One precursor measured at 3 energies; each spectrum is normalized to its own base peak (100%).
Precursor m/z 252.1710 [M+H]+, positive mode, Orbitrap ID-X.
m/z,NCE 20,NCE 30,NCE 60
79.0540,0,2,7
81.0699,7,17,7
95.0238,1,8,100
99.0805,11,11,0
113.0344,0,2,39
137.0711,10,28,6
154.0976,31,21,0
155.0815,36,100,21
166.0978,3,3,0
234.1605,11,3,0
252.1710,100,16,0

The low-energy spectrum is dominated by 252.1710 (C13H22N3O2+), the high-energy spectrum by 95.0238 (C4H3N2O+).
{"fragments": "234.1605 C13H20N3O+; 154.0976 C7H12N3O+; 137.0711 C7H9N2O+; 99.0805 C6H11O+; 95.0238 C4H3N2O+; 81.0699 C6H9+", "formula": "C13H21N3O2", "smiles": "CC(C)n1ccc(C(=O)NCC2CCCCO2)n1"}
